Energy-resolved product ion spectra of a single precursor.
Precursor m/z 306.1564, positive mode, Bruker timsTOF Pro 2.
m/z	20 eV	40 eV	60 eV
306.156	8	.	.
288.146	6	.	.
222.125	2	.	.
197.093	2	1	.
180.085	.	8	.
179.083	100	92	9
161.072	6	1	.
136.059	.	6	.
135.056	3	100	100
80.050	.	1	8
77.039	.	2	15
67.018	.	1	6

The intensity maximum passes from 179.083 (C9H11N2O2+) at low energy to 135.056 (C7H7N2O+) at high energy.
What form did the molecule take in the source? [M+H]+. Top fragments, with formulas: 179.083 C9H11N2O2+; 135.056 C7H7N2O+. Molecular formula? C14H19N5O3. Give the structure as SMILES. Cc1noc(CN(C)C(=O)c2n[nH]c3c2CC(C)OC3C)n1.
